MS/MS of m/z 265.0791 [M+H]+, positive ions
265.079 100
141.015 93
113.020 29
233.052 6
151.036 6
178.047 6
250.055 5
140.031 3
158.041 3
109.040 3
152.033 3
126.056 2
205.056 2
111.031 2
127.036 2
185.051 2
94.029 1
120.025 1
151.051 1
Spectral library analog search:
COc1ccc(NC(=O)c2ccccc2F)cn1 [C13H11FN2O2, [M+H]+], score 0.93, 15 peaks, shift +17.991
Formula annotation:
C13H10F2N2O2
Which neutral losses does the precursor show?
CH3 (a methyl radical) to 250.055, CH4O (methanol) to 233.052
Putative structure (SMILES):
COc1ccc(NC(=O)c2ccc(F)cc2F)cn1
Library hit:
2,4-difluoro-N-(6-methoxypyridin-3-yl)benzamide
MS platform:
Bruker timsTOF Pro 2
Collision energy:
stepped 20/40/60 eV
CCS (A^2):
153.6
